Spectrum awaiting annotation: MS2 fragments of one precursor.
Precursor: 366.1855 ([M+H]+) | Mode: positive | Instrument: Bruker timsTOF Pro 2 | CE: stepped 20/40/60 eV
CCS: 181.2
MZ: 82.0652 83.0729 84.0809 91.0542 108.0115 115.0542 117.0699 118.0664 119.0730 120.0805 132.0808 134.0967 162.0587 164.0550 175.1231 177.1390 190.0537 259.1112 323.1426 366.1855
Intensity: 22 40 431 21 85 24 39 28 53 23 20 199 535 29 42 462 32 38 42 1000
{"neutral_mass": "365.1773", "precursor_ion": "C18H28N3O3S+", "fragments": "323.1426 C16H23N2O3S+; 177.1390 C11H17N2+; 175.1231 C11H15N2+; 162.0587 C6H12NO2S+; 134.0967 C9H12N+; 119.0730 C8H9N+; 108.0115 C2H6NO2S+; 84.0809 C5H10N+", "diagnostic_ions": "84.0809 = tetrahydropyridinium (piperidine type)", "formula": "C18H27N3O3S", "rdbe": "7", "groups": "amide, aniline nitrogen, sulfonamide, benzene ring, piperidine, piperazine", "smiles": "Cc1ccccc1N1CCN(C(=O)C2CCCN(S(C)(=O)=O)C2)CC1"}
